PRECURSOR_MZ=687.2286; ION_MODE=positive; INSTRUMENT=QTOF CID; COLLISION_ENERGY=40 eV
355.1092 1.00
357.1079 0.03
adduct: [2M+Na]+
formula: C17H20N2O3S
